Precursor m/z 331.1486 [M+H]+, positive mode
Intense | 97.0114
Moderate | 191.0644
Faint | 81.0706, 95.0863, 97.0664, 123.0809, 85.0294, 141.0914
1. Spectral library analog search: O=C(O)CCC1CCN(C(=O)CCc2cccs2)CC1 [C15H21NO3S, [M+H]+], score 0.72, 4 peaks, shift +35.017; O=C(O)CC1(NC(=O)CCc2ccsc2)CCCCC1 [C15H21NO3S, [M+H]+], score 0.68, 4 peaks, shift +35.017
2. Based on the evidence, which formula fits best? C18H22N2O2S
3. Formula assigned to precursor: C18H23N2O2S+
4. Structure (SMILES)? O=C(CCC1CCCCO1)N(Cc1ccsc1)c1cccnc1
5. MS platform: Bruker timsTOF Pro 2
6. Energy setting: 40 eV
7. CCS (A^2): 182.3
